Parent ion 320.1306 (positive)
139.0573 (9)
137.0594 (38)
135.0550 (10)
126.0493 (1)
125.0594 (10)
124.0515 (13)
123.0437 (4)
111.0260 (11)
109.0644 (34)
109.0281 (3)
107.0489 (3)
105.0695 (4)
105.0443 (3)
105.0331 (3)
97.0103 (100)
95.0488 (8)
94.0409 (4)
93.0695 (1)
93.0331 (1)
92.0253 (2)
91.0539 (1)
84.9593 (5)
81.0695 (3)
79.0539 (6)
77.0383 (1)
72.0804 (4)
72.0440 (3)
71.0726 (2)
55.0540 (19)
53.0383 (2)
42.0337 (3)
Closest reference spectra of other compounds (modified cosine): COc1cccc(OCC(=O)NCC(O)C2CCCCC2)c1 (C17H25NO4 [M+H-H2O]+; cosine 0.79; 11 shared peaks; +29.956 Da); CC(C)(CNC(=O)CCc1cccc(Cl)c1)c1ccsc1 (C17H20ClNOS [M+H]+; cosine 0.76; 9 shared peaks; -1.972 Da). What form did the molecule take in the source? [M+H]+. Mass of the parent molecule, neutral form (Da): 319.1242. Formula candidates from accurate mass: C17H21NO3S (-2.8 ppm), C9H20ClF2N5O3 (+3.3 ppm), C7H17ClF3N9 (-4.5 ppm), C10H21N7OS2 (-4.9 ppm); 22 CHNOPSFCl formulas within 5 ppm. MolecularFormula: C17H21NO3S. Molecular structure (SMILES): COc1ccc(OCC(=O)NCC(C)(C)c2ccsc2)cc1. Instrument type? Orbitrap ID-X. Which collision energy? NCE 60.
